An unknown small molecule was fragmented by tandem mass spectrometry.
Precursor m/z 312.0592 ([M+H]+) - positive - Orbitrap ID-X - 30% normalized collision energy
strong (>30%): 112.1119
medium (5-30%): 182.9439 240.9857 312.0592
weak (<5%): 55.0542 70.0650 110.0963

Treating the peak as [M+H]+ leaves a neutral of 312.0592 - 1.0073 = 311.0519 Da.
The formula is C14H18BrNO2 (-0.5 ppm, RDBE 6).
Annotated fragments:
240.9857 C10H10BrO2+, loss of pyrrolidine (C4H9N)
182.9439 C7H4BrO+, loss of C7H15NO
112.1119 C7H14N+, loss of C7H5BrO2
Which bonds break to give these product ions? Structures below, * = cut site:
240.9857 *CC(C)OC(=O)c1ccc(Br)cc1
182.9439 *C(=O)c1ccc(Br)cc1
112.1119 *C(C)CN1CCCC1
Candidate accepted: CC(CN1CCCC1)OC(=O)c1ccc(Br)cc1, C14H18BrNO2.
